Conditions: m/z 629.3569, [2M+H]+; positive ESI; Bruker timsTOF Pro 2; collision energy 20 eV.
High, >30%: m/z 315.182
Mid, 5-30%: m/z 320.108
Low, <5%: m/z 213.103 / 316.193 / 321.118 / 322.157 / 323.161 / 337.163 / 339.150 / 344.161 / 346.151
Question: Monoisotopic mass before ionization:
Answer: 314.1743
Question: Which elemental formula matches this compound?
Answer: C17H22N4O2
Question: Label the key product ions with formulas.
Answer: 315.182 C17H23N4O2+
Question: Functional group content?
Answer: amide; benzene ring; pyrazole
Question: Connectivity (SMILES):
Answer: Cc1cc(C)n(Cc2ccc(C(=O)NCCCC(N)=O)cc2)n1
